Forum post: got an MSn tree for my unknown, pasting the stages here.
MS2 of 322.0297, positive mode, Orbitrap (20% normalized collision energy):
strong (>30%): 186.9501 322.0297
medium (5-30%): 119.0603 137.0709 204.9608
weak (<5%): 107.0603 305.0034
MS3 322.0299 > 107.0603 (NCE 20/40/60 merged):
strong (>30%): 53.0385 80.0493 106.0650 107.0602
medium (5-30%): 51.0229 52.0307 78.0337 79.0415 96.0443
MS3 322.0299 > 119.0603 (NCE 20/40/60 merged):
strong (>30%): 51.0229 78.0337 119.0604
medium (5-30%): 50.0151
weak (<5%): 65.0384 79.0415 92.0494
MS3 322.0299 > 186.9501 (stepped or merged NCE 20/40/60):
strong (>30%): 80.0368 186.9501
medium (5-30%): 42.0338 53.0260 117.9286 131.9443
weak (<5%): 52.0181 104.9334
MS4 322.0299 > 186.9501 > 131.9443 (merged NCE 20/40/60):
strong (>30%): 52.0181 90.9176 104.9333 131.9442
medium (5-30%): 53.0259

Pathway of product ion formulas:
C12H13BrN5O+ -(C6H6BrN3O)-> C6H7N2+
C12H13BrN5O+ -(C5H6BrN3O)-> C7H7N2+
C12H13BrN5O+ -(C7H9N3)-> C5H4BrN2O+ -(C2HNO)-> C3H3BrN+
- Precursor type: [M+H]+
- Elemental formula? C12H12BrN5O
- Identified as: 4-bromo-1-methyl-N'-[1-(4-pyridinyl)ethylidene]-1H-pyrazole-3-carbohydrazide
- Write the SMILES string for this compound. N(NC(=O)c1nn(C)cc1Br)=C(C)c1ccncc1
